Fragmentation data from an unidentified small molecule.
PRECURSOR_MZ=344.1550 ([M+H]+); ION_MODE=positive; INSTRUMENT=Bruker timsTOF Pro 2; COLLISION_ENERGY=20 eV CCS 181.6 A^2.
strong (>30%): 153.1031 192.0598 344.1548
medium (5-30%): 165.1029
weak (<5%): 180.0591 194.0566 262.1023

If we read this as [M+H]+, the neutral should be 344.1550 - 1.0073 = 343.1477 Da.
formula_candidates=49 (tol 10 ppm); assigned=C17H21N5OS; error=+3.0 ppm; rdbe=10
Explained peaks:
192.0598 C9H10N3S+, loss of C8H12N2O
180.0591 C8H10N3S+, loss of C9H12N2O
165.1029 C9H13N2O+, loss of C8H9N3S
153.1031 C8H13N2O+, loss of C9H9N3S
Observed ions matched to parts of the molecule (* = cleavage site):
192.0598 *CNc1nc(CC)nc2sccc12
180.0591 *Nc1nc(CC)nc2sccc12
165.1029 *CC1CCOC1c1ccnn1C
153.1031 *C1CCOC1c1ccnn1C
We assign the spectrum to 2-ethyl-N-{[(2R,3S)-2-(1-methyl-1H-pyrazol-5-yl)oxolan-3-yl]methyl}thieno[2,3-d]pyrimidin-4-amine, formula C17H21N5OS, SMILES CCc1nc(NCC2CCOC2c2ccnn2C)c2ccsc2n1.
